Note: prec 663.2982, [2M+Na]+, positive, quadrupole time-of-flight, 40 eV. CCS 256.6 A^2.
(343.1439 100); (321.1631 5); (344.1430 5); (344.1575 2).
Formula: C17H21FN2O3
Rdbe: 8
